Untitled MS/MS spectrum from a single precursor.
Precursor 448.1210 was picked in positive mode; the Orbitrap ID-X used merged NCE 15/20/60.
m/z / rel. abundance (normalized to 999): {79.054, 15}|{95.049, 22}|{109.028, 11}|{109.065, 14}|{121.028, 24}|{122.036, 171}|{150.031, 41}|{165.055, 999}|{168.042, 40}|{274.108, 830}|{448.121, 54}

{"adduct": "[M+H]+", "formula": "C22H22FNO6S", "smiles": "COc1cccc(C(=O)NCC(c2ccco2)S(=O)(=O)c2ccc(F)c(C)c2)c1OC"}
